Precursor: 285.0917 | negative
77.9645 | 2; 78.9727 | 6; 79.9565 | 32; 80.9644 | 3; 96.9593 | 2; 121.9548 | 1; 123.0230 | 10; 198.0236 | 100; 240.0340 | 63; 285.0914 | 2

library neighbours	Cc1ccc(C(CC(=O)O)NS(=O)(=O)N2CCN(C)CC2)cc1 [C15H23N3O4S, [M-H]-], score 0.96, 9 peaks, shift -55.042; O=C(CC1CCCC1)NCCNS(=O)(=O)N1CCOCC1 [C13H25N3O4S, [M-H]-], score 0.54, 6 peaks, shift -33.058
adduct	[M-H]-
candidate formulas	C12H15F5O2 (-0.9 ppm), C12H18N2O4S (+0.9 ppm), C15H15ClN4 (+1.6 ppm), C15H17F3S (-4.6 ppm); 43 CHNOPSFCl formulas within 10 ppm
formula	C12H18N2O4S
smiles	Cc1ccc(C(CC(=O)O)NS(=O)(=O)N(C)C)cc1
instrument	Bruker timsTOF Pro 2
collision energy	stepped 20/40/60 eV
ccs	165.7
